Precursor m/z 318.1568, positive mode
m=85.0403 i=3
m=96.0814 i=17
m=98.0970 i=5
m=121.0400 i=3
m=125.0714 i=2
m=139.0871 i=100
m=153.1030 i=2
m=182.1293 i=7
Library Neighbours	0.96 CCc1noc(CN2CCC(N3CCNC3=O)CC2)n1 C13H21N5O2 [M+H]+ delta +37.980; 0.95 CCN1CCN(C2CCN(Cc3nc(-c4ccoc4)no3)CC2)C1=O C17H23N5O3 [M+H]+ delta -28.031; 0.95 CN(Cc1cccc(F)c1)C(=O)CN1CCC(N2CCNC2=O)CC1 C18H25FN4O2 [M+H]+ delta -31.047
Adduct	[M+H]+
Neutral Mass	317.1488
Candidate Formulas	C15H19N5O3 (+2.3 ppm), C14H24ClN3O3 (-3.5 ppm), C11H25ClFN3O4 (-7.1 ppm); 31 CHNOPSFCl formulas within 10 ppm
Formula	C15H19N5O3
Rdbe	9
Groups	tertiary amine, urea, piperidine, furan
Smiles	O=C1NCCN1C1CCN(Cc2nc(-c3ccoc3)no2)CC1
Name	1-(1-{[3-(furan-3-yl)-1,2,4-oxadiazol-5-yl]methyl}piperidin-4-yl)imidazolidin-2-one
Instrument	Bruker timsTOF Pro 2
Collision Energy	40 eV
Ccs	176.0
